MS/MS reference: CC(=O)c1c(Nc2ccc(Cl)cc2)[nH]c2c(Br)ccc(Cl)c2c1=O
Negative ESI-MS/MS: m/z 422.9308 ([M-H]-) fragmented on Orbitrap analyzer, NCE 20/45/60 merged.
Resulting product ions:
Tall (30-100%) | 422.9288; 78.9184
Medium (5-30%) | 380.9189; 228.9165
Short (0-5%) | 65.9981; 300.9930; 147.9955; 203.9213; 151.0064; 191.9448
